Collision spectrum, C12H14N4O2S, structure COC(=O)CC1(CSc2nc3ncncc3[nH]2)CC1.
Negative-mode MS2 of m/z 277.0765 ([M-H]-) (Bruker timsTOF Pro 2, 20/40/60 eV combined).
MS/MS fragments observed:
+++ [over 30%]	277.076 [C12H13N4O2S-], 245.051 [C11H9N4OS-], 151.008 [C5H3N4S-]
++ [5 to 30%]	150.001, 122.989 [C6H3OS-], 119.036 [C5H3N4-]
+ [up to 5%]	211.063, 148.993 [C5HN4S-], 95.979, 92.026
CCS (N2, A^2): 162.2
